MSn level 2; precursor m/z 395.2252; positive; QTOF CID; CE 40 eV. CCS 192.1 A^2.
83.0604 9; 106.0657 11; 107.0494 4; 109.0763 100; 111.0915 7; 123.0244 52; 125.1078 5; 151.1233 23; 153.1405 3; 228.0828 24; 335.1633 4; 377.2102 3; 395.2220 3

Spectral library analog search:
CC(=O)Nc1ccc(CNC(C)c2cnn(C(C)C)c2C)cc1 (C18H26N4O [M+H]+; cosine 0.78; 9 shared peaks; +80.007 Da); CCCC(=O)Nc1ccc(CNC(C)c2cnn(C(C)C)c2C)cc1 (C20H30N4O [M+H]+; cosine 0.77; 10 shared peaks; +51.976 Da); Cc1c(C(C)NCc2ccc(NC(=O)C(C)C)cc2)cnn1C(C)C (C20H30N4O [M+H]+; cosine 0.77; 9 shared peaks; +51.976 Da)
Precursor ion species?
[M+H]+
Monoisotopic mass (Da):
394.2169
Which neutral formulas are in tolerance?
C14H30N6O7 (+0.8 ppm), C23H27FN4O (+2.6 ppm), C21H37Cl2FO (-6.7 ppm); 60 CHNOPSFCl formulas within 10 ppm
Based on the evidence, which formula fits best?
C23H27FN4O
Precursor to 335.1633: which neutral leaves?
C3H8O
Key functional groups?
amide; secondary amine; benzene ring; pyrazole; aryl fluoride
Structure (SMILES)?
C(C)(NCc1ccc(NC(=O)c2ccc(F)cc2)cc1)c1cnn(C(C)C)c1C
Identity:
4-fluoro-N-{4-[({1-[5-methyl-1-(propan-2-yl)-1H-pyrazol-4-yl]ethyl}amino)methyl]phenyl}benzamide
